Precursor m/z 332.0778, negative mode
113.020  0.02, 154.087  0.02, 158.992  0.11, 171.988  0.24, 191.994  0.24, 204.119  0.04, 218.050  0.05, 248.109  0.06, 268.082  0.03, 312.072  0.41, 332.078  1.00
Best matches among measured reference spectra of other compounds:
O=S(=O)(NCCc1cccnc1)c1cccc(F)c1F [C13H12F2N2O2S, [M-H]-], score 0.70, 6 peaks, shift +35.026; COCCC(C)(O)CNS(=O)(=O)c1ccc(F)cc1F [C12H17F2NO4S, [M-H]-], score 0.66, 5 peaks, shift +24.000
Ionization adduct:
[M-H]-
Anyone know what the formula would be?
C14H17F2NO4S
Which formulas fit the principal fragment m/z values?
312.072 C14H15FNO4S-, 218.050 C8H12NO4S-, 191.994 C6H4F2NO2S-, 171.988 C6H3FNO2S-, 158.992 C6H4FO2S-
Which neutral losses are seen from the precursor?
FH (hydrogen fluoride) to 312.072
functional_groups:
carboxylic acid; sulfonamide; benzene ring; aryl fluoride
What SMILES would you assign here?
O=C(O)C1CCC(CNS(=O)(=O)c2c(F)cccc2F)CC1
Instrument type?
Bruker timsTOF Pro 2
Energy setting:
20 eV
CCS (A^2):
174.4
